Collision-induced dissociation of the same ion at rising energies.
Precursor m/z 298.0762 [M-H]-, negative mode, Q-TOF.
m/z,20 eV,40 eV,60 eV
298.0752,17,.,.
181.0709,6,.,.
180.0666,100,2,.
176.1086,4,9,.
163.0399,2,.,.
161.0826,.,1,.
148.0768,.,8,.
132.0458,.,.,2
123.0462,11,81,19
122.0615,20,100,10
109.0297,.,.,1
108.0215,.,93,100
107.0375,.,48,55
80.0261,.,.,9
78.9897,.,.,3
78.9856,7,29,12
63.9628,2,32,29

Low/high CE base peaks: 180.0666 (C9H10NO3-) / 108.0215 (C6H4O2-).
Which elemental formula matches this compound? C13H17NO5S
Proposed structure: COc1cccc(OCC(=O)NC2CCS(=O)(=O)C2)c1
